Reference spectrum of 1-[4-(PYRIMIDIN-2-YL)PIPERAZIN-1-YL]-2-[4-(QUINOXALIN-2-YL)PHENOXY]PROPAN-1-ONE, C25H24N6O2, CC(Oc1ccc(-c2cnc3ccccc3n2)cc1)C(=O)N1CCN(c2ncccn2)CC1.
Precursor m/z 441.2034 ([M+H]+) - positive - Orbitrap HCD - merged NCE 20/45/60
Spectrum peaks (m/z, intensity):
mz_values = { 120.055, 122.071, 148.087, 163.098, 221.107, 223.086, 249.102, 441.203 };
intensity_values = { 21, 45, 21, 23, 23, 24, 40, 100 };
assignment = ["C6H6N3+", "C6H8N3+", "C8H10N3+", "C8H11N4+", "C15H13N2+", "C14H11N2O+", "C16H13N2O+", "C25H25N6O2+"]
